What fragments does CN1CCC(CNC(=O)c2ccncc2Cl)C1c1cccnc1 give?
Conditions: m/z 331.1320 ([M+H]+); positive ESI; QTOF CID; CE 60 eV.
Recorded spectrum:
<mz>76.018 80.049 81.057 84.984 96.081 111.995 117.057 118.065 120.081 130.065 132.081 139.990 144.080</mz>
<intensity>10 54 17 32 100 80 44 18 41 22 7 68 10</intensity>
<ann>"C5H2N+" "C5H6N+" "C5H7N+" "" "C6H10N+" "C5H3ClN+" "C8H7N+" "C8H8N+" "C8H10N+" "C9H8N+" "C9H10N+" "C6H3ClNO+" "C10H10N+"</ann>
